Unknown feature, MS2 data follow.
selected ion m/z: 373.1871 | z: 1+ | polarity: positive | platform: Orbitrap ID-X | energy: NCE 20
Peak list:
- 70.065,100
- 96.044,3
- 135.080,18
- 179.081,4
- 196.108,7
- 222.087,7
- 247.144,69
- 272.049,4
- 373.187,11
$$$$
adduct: [M+H]+
formula: C19H24N4O4
groups: methoxy; urea; benzene ring; pyrrolidine
smiles: COc1ccc(CCNC(=O)N2CCC(Oc3nccnc3OC)C2)cc1
